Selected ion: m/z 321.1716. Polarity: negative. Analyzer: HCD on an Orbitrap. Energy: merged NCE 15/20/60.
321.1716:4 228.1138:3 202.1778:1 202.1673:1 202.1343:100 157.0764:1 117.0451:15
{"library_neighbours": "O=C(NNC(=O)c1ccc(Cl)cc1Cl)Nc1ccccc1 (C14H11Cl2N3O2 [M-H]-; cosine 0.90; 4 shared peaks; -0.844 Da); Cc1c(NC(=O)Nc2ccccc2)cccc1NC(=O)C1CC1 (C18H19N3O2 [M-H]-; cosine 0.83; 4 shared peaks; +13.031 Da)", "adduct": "[M-H]-", "formula": "C19H22N4O", "fragments": "202.1343 C12H16N3-, 117.0451 C7H5N2-", "smiles": "CCC(C)C(NC(=O)Nc1ccccc1)c1nc2ccccc2[nH]1"}
